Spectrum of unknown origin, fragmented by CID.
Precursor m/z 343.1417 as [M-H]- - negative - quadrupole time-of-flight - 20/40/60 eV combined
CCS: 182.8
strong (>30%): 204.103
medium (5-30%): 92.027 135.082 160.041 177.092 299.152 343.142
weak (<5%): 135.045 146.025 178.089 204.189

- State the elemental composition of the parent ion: C17H19N4O4-
- Interpret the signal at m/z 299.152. C16H19N4O2-
- From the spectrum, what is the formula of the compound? C17H20N4O4
- Which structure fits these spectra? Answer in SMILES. CCCOc1cccc(C(=O)N2Cc3nnc(C)n3CC2C(=O)O)c1
